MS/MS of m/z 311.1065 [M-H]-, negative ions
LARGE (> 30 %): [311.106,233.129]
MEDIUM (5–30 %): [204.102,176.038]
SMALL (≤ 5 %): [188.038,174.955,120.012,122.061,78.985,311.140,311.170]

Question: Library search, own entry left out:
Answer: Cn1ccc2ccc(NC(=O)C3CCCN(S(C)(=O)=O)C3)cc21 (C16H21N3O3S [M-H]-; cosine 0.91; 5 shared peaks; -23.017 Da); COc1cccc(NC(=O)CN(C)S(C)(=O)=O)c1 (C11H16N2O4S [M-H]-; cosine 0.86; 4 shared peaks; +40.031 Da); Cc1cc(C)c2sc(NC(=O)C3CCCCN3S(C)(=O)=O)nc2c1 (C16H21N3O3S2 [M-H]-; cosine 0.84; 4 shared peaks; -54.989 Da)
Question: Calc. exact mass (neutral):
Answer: 312.1144
Question: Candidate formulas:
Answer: C17H17ClN4 (-1.3 ppm), C8H21N6O3PS (+1.4 ppm), C14H20N2O4S (-1.9 ppm), C22H16O2 (-4.0 ppm), C18H12N6 (+4.6 ppm); 25 CHNOPSFCl formulas within 5 ppm
Question: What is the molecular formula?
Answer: C14H20N2O4S
Question: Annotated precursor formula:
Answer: C14H19N2O4S-
Question: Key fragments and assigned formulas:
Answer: 233.129 C13H17N2O2-, 204.102 C12H14NO2-, 188.038 C7H10NO3S-, 176.038 C6H10NO3S-
Question: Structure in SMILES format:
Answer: COc1ccccc1NC(=O)C1CCCN(S(C)(=O)=O)C1
Question: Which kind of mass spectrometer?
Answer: Orbitrap ID-X
Question: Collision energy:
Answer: 20% (normalized)
